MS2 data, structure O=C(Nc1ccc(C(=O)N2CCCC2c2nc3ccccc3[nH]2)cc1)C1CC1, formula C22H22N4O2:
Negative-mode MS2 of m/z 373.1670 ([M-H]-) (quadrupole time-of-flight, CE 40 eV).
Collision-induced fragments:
over 30%: 186.104 157.078. 5 to 30%: 373.168 215.083 169.077 117.046.
